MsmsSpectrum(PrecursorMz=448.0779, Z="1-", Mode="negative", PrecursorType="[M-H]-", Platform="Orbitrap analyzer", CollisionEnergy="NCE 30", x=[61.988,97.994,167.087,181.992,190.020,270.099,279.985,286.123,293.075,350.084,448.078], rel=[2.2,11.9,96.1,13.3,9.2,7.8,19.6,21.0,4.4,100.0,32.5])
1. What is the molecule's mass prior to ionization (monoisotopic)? 449.0868
2. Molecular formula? C23H19N3O3S2
3. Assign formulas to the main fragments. 350.084 C20H16NO3S-, 286.123 C20H16NO-, 279.985 C10H6N3O3S2-, 181.992 C7H4NO3S-, 167.087 C13H11-
4. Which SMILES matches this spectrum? c1ccccc1C(C(=O)Nc1ccc(S(=O)(=O)Nc2nccs2)cc1)c1ccccc1
